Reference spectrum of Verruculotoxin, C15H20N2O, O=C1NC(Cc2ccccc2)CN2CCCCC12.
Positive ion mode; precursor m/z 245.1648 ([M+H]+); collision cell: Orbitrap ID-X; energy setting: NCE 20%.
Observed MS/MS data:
84.0809 7
217.1703 100
245.1652 46
